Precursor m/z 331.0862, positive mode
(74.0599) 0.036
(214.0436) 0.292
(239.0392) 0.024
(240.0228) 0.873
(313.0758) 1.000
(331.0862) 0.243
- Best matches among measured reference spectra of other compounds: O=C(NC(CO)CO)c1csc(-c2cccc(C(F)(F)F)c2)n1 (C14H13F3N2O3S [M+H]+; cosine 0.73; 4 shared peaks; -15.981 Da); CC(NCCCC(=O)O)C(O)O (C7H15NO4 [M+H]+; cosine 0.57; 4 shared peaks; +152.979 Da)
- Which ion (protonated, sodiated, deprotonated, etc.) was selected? [M+H]+
- Candidate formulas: C15H11F5N2O (-0.7 ppm), C15H14N4O3S (+0.8 ppm), C10H17F3N4OS2 (-2.0 ppm), C12H15FN4O4S (-2.7 ppm), C14H19ClN2O3S (-4.7 ppm); 42 CHNOPSFCl formulas within 5 ppm
- Which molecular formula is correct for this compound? C15H14N4O3S
- Major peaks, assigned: 313.0758 C15H13N4O2S+, 240.0228 C12H6N3OS+, 214.0436 C11H8N3S+, 74.0599 C3H8NO+
- What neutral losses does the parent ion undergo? H2O (water) to 313.0758
- Please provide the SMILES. O=C(NC(CO)CO)c1nccnc1-c1nc2ccccc2s1
- Instrument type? Orbitrap ID-X
- Collision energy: NCE 20%
